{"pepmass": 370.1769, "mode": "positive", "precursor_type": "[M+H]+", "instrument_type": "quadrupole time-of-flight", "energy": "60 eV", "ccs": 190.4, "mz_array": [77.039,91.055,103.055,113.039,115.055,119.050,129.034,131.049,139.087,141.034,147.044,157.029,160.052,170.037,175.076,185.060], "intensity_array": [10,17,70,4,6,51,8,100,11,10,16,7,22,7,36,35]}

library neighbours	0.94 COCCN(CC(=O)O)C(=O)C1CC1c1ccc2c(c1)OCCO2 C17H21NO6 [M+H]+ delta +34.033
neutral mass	369.1689
candidate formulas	C21H19N7 (-1.5 ppm), C20H23N3O4 (+2.1 ppm), C8H23F4N9OS (+3.7 ppm), C9H24F4N7O2P (+8.4 ppm); 66 CHNOPSFCl formulas within 10 ppm
formula	C20H23N3O4
fragments	131.049 C9H7O+; 119.050 C8H7O+; 103.055 C8H7+
diagnostic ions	91.055 = benzyl/tropylium; 77.039 = phenyl
smiles	Cc1noc(C2CCCN(C(=O)C3CC3c3ccc4c(c3)OCCO4)C2)n1
name	1-[2-(2,3-dihydro-1,4-benzodioxin-6-yl)cyclopropanecarbonyl]-3-(3-methyl-1,2,4-oxadiazol-5-yl)piperidine
